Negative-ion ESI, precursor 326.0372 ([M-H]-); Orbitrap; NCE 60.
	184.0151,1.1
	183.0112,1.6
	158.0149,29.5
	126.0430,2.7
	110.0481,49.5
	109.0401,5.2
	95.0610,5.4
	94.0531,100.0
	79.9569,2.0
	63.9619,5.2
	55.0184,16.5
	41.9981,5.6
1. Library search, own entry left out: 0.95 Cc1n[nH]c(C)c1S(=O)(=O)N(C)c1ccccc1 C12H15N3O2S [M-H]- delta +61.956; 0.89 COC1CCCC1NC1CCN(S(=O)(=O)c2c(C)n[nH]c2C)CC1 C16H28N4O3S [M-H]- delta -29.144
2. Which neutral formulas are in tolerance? C7H13ClF3N3O6 (-0.1 ppm), C13H14ClN3O3S (+0.1 ppm), C10H17NO7S2 (-0.5 ppm), C16H10ClF4N (+2.1 ppm); 50 CHNOPSFCl formulas within 5 ppm
3. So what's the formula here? C13H14ClN3O3S
4. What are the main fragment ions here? 95.0610 C5H7N2-, 94.0531 C5H6N2-, 63.9619 O2S-
5. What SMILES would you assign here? Cc1n[nH]c(C)c1S(=O)(=O)N1CCOc2ccc(Cl)cc21
